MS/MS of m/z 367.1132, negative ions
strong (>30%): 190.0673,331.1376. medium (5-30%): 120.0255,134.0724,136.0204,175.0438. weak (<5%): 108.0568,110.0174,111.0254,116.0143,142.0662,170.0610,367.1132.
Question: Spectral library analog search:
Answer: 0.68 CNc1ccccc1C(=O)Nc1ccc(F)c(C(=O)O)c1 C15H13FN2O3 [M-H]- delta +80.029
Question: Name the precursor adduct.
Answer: [M+Cl]-
Question: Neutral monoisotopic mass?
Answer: 332.1449
Question: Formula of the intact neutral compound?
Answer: C17H18F2N4O
Question: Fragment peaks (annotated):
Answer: 331.1376 C17H17F2N4O-, 190.0673 C11H9FNO-, 136.0204 C7H3FNO-
Question: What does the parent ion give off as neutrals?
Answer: ClH (hydrogen chloride) to 331.1376
Question: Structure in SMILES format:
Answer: Cc1ccc(N2CCCC(C(=O)Nc3ccc(F)cc3F)C2)nn1
Question: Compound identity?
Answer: N-(2,4-difluorophenyl)-1-(6-methylpyridazin-3-yl)piperidine-3-carboxamide
Question: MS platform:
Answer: Orbitrap ID-X, MSn scans merged into one pseudo-MS2
Question: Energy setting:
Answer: stepped or merged NCE 15/20/40/60
